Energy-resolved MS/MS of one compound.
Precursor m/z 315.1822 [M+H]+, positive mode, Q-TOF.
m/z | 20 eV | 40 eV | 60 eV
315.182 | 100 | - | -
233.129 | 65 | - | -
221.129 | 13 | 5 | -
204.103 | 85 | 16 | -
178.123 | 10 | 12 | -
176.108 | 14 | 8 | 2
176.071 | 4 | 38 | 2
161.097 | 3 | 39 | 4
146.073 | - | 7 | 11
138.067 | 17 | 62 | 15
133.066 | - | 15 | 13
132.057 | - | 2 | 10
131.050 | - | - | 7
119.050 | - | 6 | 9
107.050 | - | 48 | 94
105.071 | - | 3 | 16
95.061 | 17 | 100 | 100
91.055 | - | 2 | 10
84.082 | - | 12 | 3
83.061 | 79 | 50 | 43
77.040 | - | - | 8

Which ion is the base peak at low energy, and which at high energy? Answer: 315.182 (C17H23N4O2+) and 95.061 (C5H7N2+), respectively.
{"fragments": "233.129 C13H17N2O2+; 221.129 C12H17N2O2+; 204.103 C12H14NO2+; 178.123 C11H16NO+; 176.108 C11H14NO+; 176.071 C10H10NO2+; 161.097 C11H13O+; 138.067 C6H8N3O+", "formula": "C17H22N4O2", "smiles": "Cc1n[nH]cc1CNC(=O)N1CCC(c2ccc(O)cc2)CC1", "name": "4-(4-hydroxyphenyl)-N-[(3-methyl-1H-pyrazol-4-yl)methyl]piperidine-1-carboxamide"}
